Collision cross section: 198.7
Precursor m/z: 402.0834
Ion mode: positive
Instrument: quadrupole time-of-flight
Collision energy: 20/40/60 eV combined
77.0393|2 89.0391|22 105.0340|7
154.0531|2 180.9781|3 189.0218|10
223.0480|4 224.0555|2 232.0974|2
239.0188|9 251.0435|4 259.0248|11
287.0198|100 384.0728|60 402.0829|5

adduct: [M+H]+
candidate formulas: C11H13FN9O5P (0.0 ppm), C17H15ClF3N3O3 (+1.8 ppm), C12H24Cl2F3N3S2 (+5.1 ppm); 200 CHNOPSFCl formulas within 10 ppm
formula: C17H15ClF3N3O3
fragments: 384.0728 C17H14ClF3N3O2+, 287.0198 C12H7ClF3N2O+, 89.0391 C7H5+
groups: carboxylic acid; amide; benzene ring; pyrazole; trifluoromethyl; aryl chloride
smiles: O=C(NCC1(C(=O)O)CC1)c1ccc(Cn2cc(Cl)c(C(F)(F)F)n2)cc1
